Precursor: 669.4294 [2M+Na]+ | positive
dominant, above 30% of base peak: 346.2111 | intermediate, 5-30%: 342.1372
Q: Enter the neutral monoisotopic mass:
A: 323.2209
Q: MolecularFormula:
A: C17H29N3O3
Q: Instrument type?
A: Bruker timsTOF Pro 2
Q: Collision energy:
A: stepped 20/40/60 eV
Q: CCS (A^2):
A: 261.3
